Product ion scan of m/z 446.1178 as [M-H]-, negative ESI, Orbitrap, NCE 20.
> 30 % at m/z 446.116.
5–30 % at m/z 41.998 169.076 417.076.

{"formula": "C24H21N3O4S", "diagnostic_ions": "41.998 = cyanate", "class": "Benzenoids / Naphthalenes", "smiles": "N(C(=O)c1[nH]nc2c1CCc1ccccc1-2)c1ccc2sc(C(=O)OC)c(OCC)c2c1", "name": "METHYL 5-{1H,4H,5H-BENZO[G]INDAZOLE-3-AMIDO}-3-ETHOXY-1-BENZOTHIOPHENE-2-CARBOXYLATE"}
